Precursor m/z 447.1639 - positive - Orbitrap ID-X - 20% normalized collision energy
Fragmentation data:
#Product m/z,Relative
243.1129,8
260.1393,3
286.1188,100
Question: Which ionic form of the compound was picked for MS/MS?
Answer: [M+H]+
Question: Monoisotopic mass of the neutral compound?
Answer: 446.1566
Question: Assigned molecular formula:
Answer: C22H21F3N4O3
Question: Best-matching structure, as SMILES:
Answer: CCOc1ccc(-c2ccc(=O)n(CCNC(=O)Nc3ccc(C(F)(F)F)cc3)n2)cc1
